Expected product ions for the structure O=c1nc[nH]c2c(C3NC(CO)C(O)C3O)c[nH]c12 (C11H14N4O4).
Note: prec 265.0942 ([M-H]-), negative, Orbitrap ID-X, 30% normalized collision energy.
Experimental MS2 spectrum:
105.0452 → 5
133.0399 → 9 <C7H5N2O->
134.0352 → 3 <C6H4N3O->
148.0508 → 3 <C7H6N3O->
161.0461 → 2 <C7H5N4O->
176.0456 → 100 <C8H6N3O2->
265.0929 → 26 <C11H13N4O4->
